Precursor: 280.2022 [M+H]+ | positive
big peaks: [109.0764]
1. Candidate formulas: C15H25N3O2 (+0.9 ppm), C12H26FN3O3 (-3.2 ppm), C13H24F3N3 (+9.6 ppm); 8 CHNOPSFCl formulas within 10 ppm
2. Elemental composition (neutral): C15H25N3O2
3. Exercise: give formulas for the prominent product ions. 109.0764 C6H9N2+
4. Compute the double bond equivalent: 5
5. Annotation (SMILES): C1CCCC(CNCc2cnn(C)c2C)(C(=O)OC)C1
6. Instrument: Bruker timsTOF Pro 2
7. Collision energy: 20 eV
8. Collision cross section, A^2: 169.7
